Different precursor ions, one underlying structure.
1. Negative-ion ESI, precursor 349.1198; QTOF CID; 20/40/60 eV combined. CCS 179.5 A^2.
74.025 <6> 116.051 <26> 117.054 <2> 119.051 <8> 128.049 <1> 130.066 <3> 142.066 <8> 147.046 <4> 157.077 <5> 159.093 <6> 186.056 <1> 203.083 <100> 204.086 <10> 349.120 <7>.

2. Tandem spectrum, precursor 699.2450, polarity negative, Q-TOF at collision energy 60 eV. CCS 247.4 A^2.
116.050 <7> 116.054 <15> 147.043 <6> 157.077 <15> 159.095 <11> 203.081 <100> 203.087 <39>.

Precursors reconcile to 350.1271 from 349.1198 as [M-H]-, 350.1261 from 699.2450 as [2M-H]-.
{"formula": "C20H18N2O4", "fragments": "from the [M-H]- precursor, 203.083 C11H11N2O2-; 142.066 C10H8N-; 119.051 C8H7O-; 116.051 C8H6N-; 74.025 C2H4NO2-", "smiles": "c1ccc2[nH]cc(CC(NC(=O)C3COc4ccccc43)C(=O)O)c2c1"}
